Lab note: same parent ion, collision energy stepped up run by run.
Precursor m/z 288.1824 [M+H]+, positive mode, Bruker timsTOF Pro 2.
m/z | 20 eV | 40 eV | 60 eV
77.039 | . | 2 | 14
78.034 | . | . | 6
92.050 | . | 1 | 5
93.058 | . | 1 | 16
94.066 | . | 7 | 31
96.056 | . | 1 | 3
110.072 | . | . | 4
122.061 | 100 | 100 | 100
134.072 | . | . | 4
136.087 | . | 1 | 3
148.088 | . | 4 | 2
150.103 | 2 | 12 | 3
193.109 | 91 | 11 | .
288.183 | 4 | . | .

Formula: C15H21N5O
Smiles: Cc1nc(C2CCCCN2C(=O)c2c(C)ccn2C)n[nH]1
